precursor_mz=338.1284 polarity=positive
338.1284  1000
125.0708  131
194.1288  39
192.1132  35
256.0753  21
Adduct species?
[M+H]+
Formulas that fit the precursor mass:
C15H25Cl2NO3 (-0.1 ppm), C14H19N5O3S (+0.8 ppm), C12H21F2N5S2 (+1.4 ppm), C9H20ClN9OS (+3.3 ppm), C13H24ClN3O3S (-4.6 ppm); 31 CHNOPSFCl formulas within 5 ppm
Top-ranked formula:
C14H19N5O3S
Loss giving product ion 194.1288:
C4H4N2O2S
Functional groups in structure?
methoxy, sulfonamide, pyridine, piperazine, pyrazole
Deduced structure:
COc1ccnc(N2CCN(S(=O)(=O)c3cn[nH]c3C)CC2)c1
MS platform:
Orbitrap ID-X
Energy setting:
20% (normalized)
